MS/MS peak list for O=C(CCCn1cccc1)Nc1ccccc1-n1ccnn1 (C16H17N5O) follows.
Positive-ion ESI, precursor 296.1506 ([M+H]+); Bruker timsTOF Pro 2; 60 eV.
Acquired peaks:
65.039  0.17,
68.050  0.16,
69.033  0.16,
77.039  0.20,
80.050  1.00,
89.039  0.40,
91.054  0.31,
92.050  0.65,
93.057  0.25,
104.050  0.44,
106.065  0.42,
116.050  0.63,
117.057  0.69,
118.065  0.60,
119.061  0.23,
131.061  0.51,
132.068  0.34,
133.076  0.34,
136.076  0.19,
161.083  0.12
CCS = 160.6
